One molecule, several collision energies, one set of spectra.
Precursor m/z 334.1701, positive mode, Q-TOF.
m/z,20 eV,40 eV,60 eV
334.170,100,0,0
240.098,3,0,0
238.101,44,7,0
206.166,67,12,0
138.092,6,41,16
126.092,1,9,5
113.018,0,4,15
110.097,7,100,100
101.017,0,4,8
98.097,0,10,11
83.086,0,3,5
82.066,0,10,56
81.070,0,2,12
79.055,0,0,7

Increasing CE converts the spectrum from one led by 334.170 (C16H24N5OS+) to one led by 110.097 (C7H12N+).
What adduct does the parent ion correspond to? [M+H]+. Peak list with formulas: 238.101 C11H16N3OS+; 206.166 C12H20N3+; 138.092 C8H12NO+; 113.018 C4H5N2S+; 110.097 C7H12N+; 98.097 C6H12N+; 82.066 C5H8N+; 81.070 C6H9+. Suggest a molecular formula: C16H23N5OS. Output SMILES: Cc1cc(C)n(CC2CCCCN2CC(=O)Nc2nccs2)n1.
